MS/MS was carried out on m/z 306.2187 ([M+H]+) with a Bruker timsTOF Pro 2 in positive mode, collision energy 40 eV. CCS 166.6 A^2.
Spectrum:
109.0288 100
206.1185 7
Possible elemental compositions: C10H27N9S (+1.3 ppm), C16H32ClNO2 (-2.4 ppm), C17H27N3O2 (+3.6 ppm), C12H28ClN7 (+6.4 ppm), C12H25F2N7 (-8.3 ppm); 10 CHNOPSFCl formulas within 10 ppm
Composition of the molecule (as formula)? C17H27N3O2
Proposed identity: 1-methyl-4-{[1-(3-methylfuran-2-carbonyl)piperidin-4-yl]methyl}piperazine
Structure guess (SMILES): CN1CCN(CC2CCN(C(=O)c3occc3C)CC2)CC1
